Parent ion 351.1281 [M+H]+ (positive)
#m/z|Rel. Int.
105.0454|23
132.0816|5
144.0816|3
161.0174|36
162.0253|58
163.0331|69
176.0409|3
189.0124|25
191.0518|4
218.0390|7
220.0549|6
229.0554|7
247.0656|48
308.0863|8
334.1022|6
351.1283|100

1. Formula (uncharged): C19H18N4OS
2. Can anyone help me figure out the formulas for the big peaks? 247.0656 C11H11N4OS+; 163.0331 C8H7N2S+; 162.0253 C8H6N2S+
3. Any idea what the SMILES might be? C1C(c2ccccc2)C(N)CN1C(=O)c1cnc(-c2ccncc2)s1
4. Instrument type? Bruker timsTOF Pro 2
5. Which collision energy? 40 eV
6. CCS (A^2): 195.4
